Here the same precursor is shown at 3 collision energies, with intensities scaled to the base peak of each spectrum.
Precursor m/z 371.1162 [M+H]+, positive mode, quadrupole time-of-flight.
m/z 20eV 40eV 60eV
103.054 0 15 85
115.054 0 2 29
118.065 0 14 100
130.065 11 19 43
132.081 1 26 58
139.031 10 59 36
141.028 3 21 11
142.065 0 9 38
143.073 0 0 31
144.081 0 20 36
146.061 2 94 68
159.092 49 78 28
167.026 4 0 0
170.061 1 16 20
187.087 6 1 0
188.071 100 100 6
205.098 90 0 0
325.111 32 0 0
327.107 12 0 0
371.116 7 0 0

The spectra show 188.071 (C11H10NO2+) as the strongest signal at low energy, with 118.065 (C8H8N+) taking its place at high energy.
fragments	325.111 C19H18ClN2O+; 205.098 C11H13N2O2+; 188.071 C11H10NO2+; 170.061 C11H8NO+; 159.092 C10H11N2+; 146.061 C9H8NO+; 144.081 C10H10N+; 143.073 C10H9N+
formula	C20H19ClN2O3
smiles	O=C(CCc1ccccc1Cl)NC(Cc1c[nH]c2ccccc12)C(=O)O
